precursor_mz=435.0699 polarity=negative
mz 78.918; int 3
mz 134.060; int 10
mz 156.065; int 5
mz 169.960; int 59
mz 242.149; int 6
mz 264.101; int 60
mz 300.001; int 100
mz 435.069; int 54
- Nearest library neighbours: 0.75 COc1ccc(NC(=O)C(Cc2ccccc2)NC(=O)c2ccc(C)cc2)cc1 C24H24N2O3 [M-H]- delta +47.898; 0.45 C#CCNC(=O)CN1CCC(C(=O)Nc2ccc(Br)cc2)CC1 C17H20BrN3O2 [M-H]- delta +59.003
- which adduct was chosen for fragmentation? [M-H]-
- What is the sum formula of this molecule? C23H21BrN2O2
- What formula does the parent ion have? C23H20BrN2O2-
- Annotated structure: Cc1ccc(C(=O)NC(Cc2ccccc2)C(=O)Nc2ccc(Br)cc2)cc1
- Instrument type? Orbitrap ID-X
- Collision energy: NCE 20%
